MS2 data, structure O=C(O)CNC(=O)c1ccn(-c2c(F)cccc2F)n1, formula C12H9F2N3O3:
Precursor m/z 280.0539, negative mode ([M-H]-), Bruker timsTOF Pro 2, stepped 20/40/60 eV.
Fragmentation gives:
{128.032, 6%} {139.030, 16%} {159.037, 100%} {179.043, 37%} {280.054, 33%}
